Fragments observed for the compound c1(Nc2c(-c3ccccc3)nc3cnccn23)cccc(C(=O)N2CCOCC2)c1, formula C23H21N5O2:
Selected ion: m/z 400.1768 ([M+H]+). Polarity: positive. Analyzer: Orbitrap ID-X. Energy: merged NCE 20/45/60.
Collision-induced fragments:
short [<5%] at m/z 79.029	124.050	195.079	258.101	284.106.
medium [5-30%] at m/z 97.039	106.040	259.098	285.114	313.108.
tall [>30%] at m/z 184.087	400.177.
